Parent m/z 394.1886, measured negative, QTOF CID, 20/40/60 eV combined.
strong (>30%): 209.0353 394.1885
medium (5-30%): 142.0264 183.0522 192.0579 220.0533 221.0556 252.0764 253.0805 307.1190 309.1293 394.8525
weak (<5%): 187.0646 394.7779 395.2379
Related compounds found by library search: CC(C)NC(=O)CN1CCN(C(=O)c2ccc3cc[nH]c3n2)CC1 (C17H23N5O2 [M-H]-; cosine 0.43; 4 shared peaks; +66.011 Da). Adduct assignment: [M-H]-. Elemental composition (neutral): C21H25N5O3. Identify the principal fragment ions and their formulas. 307.1190 C17H15N4O2-; 252.0764 C14H10N3O2-; 220.0533 C13H6N3O-; 209.0353 C12H5N2O2-; 192.0579 C12H6N3-. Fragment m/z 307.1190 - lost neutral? C4H9NO. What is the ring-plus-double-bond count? 12. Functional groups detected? amide; tertiary amine; benzene ring; piperazine; furan; pyrazole. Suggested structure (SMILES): CC(C)NC(=O)CN1CCN(C(=O)c2c[nH]nc2-c2cc3ccccc3o2)CC1. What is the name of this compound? 2-{4-[3-(1-benzofuran-2-yl)-1H-pyrazole-4-carbonyl]piperazin-1-yl}-N-(propan-2-yl)acetamide.
